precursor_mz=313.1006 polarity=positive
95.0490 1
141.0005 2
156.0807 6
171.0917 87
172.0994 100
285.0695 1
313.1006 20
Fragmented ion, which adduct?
[M+H]+
Which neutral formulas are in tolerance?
C11H15F3N2O5 (+0.1 ppm), C17H16N2O2S (+0.2 ppm), C14H20ClF3S (+2.2 ppm); 26 CHNOPSFCl formulas within 5 ppm
Proposed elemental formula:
C17H16N2O2S
Which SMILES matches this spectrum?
Nc1cccc2c1c1c(n2S(=O)(=O)c2ccccc2)CCC1
Which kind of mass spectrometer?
Orbitrap ID-X
CE:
NCE 30%
